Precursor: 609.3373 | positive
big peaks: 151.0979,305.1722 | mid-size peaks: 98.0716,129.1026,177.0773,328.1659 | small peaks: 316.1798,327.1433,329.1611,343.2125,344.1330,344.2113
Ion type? [2M+H]+
Exact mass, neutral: 304.1648
What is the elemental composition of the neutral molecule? C14H20N6O2
Assigned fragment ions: 305.1722 C14H21N6O2+; 151.0979 C7H11N4+; 129.1026 C6H13N2O+
2D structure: Cc1cc(NC(=O)NCC2CC(=O)N(C)C2)nn1CCC#N
Instrument: Bruker timsTOF Pro 2
Collision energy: 20/40/60 eV combined
Collision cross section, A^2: 243.4
